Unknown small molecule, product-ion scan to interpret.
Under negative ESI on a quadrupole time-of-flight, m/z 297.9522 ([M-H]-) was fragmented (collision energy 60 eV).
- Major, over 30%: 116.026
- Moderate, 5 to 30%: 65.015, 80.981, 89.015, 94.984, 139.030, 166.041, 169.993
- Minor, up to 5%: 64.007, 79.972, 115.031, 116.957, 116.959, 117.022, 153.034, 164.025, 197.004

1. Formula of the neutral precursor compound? C10H6ClN3O2S2
2. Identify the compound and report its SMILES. c1ccc(C#N)c(NS(=O)(=O)c2ccc(Cl)s2)n1
